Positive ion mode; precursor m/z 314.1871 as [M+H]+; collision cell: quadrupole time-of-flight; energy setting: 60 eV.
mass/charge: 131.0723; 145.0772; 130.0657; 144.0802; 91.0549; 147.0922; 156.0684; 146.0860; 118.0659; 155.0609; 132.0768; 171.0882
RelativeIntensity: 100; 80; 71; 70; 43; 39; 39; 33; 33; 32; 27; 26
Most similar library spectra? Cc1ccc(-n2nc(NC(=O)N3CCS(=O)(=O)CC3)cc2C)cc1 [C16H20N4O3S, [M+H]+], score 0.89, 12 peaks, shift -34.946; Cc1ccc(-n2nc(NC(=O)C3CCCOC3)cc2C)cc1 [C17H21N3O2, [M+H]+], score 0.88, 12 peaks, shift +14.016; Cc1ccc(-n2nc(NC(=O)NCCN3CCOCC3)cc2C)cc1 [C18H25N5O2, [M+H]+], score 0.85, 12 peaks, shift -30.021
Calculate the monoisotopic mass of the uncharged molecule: 313.1790
Determine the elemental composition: C18H23N3O2
Which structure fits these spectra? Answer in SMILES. C1CCC1C(C)(O)C(=O)Nc1cc(C)n(-c2ccc(C)cc2)n1
